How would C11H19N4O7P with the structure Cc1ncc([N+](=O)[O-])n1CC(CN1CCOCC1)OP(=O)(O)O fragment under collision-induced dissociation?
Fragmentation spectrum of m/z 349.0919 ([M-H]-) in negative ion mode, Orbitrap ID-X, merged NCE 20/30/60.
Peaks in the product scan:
| m/z | rel. int. | ion |
|---|---|---|
| 349.090 | 361 | C11H18N4O7P- |
| 302.090 | 208 | C11H17N3O5P- |
| 222.053 | 254 | C7H13NO5P- |
| 126.031 | 388 | C4H4N3O2- |
| 96.969 | 340 | H2O4P- |
| 96.032 | 63 |  |
| 95.961 | 41 | HO4P- |
| 95.025 | 21 | C4H3N2O- |
| 78.959 | 999 | O3P- |
